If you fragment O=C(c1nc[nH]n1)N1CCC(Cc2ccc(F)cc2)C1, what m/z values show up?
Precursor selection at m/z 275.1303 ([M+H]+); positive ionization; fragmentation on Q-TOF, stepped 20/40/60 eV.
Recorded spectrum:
275.1311 / 1000; 96.0197 / 516; 109.0452 / 370; 135.0610 / 66; 125.0464 / 61; 69.0090 / 57; 163.0922 / 44; 83.0297 / 41; 115.0547 / 29; 113.0464 / 25; 133.0454 / 24
